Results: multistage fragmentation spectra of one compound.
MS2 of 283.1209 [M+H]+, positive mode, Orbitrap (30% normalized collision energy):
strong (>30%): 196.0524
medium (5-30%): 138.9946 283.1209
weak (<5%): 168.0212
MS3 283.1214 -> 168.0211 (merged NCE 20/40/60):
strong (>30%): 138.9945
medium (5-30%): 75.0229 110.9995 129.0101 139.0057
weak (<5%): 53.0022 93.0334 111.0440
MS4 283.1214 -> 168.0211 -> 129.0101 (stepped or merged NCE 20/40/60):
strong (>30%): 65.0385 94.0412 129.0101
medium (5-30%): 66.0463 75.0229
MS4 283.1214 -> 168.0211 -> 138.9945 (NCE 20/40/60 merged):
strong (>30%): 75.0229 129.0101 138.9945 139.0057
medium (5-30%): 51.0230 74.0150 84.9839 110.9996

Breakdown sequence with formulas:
C14H20ClN2O2+ -(C6H13NO)-> C8H7ClNO+ -(C2HN)-> C6H6ClO+
C14H20ClN2O2+ -(C6H13NO)-> C8H7ClNO+ -(CH3N)-> C7H4ClO+
- Chemical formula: C14H19ClN2O2
- Resolved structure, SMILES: O=C(NCCCN1CCOCC1)c1ccc(Cl)cc1
- Title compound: Eprobemide
